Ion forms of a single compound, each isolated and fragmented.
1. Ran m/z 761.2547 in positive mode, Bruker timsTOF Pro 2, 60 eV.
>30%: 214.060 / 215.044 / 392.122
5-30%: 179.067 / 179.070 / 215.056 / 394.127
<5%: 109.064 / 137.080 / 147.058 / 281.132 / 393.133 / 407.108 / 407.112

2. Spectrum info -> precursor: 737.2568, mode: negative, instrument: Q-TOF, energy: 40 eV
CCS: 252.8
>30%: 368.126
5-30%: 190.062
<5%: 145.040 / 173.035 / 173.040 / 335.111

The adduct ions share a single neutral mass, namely 369.1327 from 761.2547 as [2M+Na]+; 369.1320 from 737.2568 as [2M-H]-.
Question: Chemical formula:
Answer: C19H19N3O5
Question: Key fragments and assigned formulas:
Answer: from the [2M-H]- precursor, 368.126 C19H18N3O5-; 190.062 C9H8N3O2-
Question: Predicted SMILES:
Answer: COc1ccc(C(CC(=O)O)NC(=O)Cn2c(=O)[nH]c3ccccc32)cc1
